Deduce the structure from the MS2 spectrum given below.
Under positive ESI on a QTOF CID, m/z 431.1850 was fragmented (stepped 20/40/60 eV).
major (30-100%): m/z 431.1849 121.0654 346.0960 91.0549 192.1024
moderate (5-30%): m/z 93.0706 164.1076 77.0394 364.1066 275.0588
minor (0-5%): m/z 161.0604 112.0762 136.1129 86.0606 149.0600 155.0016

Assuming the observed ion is [M+H]+, M is 431.1850 - 1.0073 = 430.1777 Da.
Taking C22H27ClN4O3 from the 165 candidates at 10 ppm (+1.3 ppm error, RDBE 11).
Assigned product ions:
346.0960 C17H17ClN3O3+, loss of piperidine (C5H11N)
192.1024 C11H14NO2+, loss of C11H14ClN3O
164.1076 C10H14NO+, loss of C12H14ClN3O2
121.0654 C8H9O+, loss of C14H19ClN4O2
93.0706 C7H9+, loss of C15H19ClN4O3
91.0549 C7H7+, loss of C15H21ClN4O3; benzyl/tropylium
77.0394 C6H5+, loss of C16H23ClN4O3; phenyl
Rough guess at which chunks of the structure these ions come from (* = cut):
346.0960 *C(=O)c1cnc(NCc2cccc(OCC(=O)N(C)C)c2)c(Cl)c1
192.1024 *Cc1cccc(OCC(=O)N(C)C)c1
121.0654 *COc1cccc(C*)c1
93.0706 *Cc1cccc(*)c1
Confirmed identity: 2-[3-({[3-chloro-5-(piperidine-1-carbonyl)pyridin-2-yl]amino}methyl)phenoxy]-N,N-dimethylacetamide, C22H27ClN4O3, N(C)(C)C(=O)COc1cccc(CNc2ncc(C(=O)N3CCCCC3)cc2Cl)c1
